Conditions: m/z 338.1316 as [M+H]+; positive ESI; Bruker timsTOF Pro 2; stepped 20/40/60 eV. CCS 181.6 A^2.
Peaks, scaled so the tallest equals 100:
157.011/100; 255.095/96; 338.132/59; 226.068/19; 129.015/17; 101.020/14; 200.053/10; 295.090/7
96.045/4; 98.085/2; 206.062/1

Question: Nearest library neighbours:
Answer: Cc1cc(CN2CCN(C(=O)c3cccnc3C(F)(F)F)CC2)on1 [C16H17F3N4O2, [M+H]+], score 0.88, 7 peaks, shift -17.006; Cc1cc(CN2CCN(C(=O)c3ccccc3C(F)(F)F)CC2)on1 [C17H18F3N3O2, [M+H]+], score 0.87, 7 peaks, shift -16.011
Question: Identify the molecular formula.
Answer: C16H17F2N3O3
Question: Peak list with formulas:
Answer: 255.095 C12H13F2N2O2+; 226.068 C11H10F2NO2+; 157.011 C7H3F2O2+
Question: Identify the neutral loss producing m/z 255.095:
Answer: C4H5NO
Question: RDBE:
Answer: 9
Question: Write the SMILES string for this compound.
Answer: Cc1cc(CN2CCN(C(=O)c3c(F)ccc(O)c3F)CC2)on1
